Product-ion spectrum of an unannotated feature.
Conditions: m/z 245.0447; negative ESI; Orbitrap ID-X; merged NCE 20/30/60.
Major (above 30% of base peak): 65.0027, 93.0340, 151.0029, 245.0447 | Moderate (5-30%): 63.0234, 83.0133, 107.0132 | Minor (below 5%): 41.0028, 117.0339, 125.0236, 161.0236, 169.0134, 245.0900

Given [M-H]-, one obtains M = 245.0447 + 1.0073 = 246.0520 Da.
Candidate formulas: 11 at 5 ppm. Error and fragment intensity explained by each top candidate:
C8H11ClN4O3 0.0 ppm, 98%
C7H11N4O4P +0.8 ppm, 98%
C11H12F2O2S -2.6 ppm, 100%
C13H10O5 -3.4 ppm, 100%
Fragment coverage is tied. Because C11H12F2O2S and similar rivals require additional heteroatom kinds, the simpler C13H10O5 is chosen (-3.4 ppm; RDBE 9).
Annotated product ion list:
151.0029 C7H3O4-, loss of C6H6O
107.0132 C6H3O2-, loss of C7H6O3
93.0340 C6H5O-, loss of C7H4O4
63.0234 C5H3-, loss of C8H6O5
It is iriflophenone, C13H10O5; SMILES string O=C(c1ccc(O)cc1)c1c(O)cc(O)cc1O.
Biosynthetic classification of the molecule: Polyketides > Phloroglucinols > Acyl phloroglucinols
Reported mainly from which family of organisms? Iridaceae
